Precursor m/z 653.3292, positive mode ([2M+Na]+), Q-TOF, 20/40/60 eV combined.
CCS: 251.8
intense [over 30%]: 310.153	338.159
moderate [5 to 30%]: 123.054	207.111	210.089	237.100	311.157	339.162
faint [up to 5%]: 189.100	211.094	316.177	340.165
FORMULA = C16H21N5O2
SMILES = COCCn1nnc(C2(NC(=O)c3ccccc3)CCCC2)n1
